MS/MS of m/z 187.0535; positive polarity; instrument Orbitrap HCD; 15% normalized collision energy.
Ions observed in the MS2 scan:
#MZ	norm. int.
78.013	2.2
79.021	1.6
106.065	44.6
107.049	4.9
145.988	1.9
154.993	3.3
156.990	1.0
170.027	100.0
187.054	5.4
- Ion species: [M+H]+
- Which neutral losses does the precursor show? H3N (ammonia) to 170.027
- Predicted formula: C7H10N2O2S
- how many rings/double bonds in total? 4
- Assigned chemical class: Benzenoids > Benzene and substituted derivatives > Benzenesulfonamides
- Which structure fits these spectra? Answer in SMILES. O=S(N)(=O)c1ccc(CN)cc1
- Assigned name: mafenide
